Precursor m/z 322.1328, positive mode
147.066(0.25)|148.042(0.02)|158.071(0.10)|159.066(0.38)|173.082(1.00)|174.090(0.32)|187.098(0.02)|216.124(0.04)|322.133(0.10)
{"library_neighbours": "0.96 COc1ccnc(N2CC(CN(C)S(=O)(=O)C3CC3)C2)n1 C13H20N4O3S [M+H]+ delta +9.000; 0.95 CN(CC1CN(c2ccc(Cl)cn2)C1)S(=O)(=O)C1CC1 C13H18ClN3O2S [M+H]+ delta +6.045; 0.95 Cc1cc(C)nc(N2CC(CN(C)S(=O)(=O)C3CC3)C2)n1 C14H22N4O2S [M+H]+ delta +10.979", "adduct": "[M+H]+", "formula": "C14H19N5O2S", "fragments": "174.090 C9H10N4+; 173.082 C9H9N4+; 159.066 C8H7N4+; 158.071 C9H8N3+; 147.066 C7H7N4+", "smiles": "CN(CC1CN(c2ncnc3[nH]ccc23)C1)S(=O)(=O)C1CC1", "instrument": "Orbitrap ID-X", "collision_energy": "45% (normalized)"}
